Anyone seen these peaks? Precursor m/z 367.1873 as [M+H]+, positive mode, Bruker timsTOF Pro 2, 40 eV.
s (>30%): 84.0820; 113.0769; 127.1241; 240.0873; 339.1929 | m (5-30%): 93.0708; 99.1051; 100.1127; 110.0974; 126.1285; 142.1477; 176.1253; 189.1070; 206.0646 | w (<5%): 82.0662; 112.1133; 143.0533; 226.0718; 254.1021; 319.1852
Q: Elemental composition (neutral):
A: C16H28F2N2O3S
Q: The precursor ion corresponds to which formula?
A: C16H29F2N2O3S+
Q: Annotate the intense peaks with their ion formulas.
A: 339.1929 C15H29F2N2O2S+, 240.0873 C9H16F2NO2S+, 142.1477 C8H18N2+, 127.1241 C7H15N2+, 113.0769 C7H10F+, 100.1127 C6H14N+, 99.1051 C6H13N+, 84.0820 C5H10N+
Q: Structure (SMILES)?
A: CC(C)CC1C(=O)NCCCN1S(=O)(=O)CC1CCCCC1(F)F
Q: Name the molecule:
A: 4-[(2,2-difluorocyclohexyl)methanesulfonyl]-3-(2-methylpropyl)-1,4-diazepan-2-one
